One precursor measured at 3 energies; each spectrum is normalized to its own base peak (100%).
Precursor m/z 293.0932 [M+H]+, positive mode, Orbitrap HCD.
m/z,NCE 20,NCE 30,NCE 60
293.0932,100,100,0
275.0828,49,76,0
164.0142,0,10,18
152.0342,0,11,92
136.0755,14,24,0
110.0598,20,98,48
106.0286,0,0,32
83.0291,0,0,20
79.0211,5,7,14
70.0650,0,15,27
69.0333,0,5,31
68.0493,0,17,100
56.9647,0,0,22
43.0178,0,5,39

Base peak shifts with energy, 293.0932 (C14H14FN2O4+) first, then 68.0493 (C4H6N+) at the top of the ramp.
{"fragments": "275.0828 C14H12FN2O3+, 164.0142 C8H3FNO2+, 136.0755 C8H10NO+, 110.0598 C6H8NO+, 106.0286 C6H4NO+, 70.0650 C4H8N+, 68.0493 C4H6N+, 43.0178 C2H3O+", "formula": "C14H13FN2O4", "smiles": "Cc1noc(C)c1CC(=O)Nc1ccc(F)c(C(=O)O)c1"}
